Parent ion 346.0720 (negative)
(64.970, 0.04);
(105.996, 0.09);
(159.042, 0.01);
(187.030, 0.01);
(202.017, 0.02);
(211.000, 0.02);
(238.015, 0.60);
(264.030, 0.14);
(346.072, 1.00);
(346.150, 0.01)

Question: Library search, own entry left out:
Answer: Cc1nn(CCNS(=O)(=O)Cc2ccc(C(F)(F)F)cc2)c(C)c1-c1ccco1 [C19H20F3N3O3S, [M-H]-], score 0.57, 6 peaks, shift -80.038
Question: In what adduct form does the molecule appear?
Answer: [M-H]-
Question: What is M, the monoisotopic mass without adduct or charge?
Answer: 347.0803
Question: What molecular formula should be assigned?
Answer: C15H16F3NO3S
Question: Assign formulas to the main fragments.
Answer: 264.030 C13H8F2NOS-; 105.996 C2H4NO2S-; 64.970 HO2S-
Question: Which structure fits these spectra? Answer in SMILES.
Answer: CC(Cc1ccco1)NS(=O)(=O)Cc1ccc(C(F)(F)F)cc1
Question: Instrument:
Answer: Orbitrap ID-X
Question: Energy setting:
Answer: NCE 20%
